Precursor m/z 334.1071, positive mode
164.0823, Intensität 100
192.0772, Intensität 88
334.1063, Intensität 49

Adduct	[M+H]+
Neutral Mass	333.0993
Formula	C15H16ClN5O2
Fragments	192.0772 C9H10N3O2+, 164.0823 C8H10N3O+
Smiles	O=C(NCc1ccc(Cl)cn1)C1CC(O)CN1c1ccncn1
Name	N-[(5-chloropyridin-2-yl)methyl]-4-hydroxy-1-(pyrimidin-4-yl)pyrrolidine-2-carboxamide
Instrument	Bruker timsTOF Pro 2
Collision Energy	20 eV
Ccs	181.1
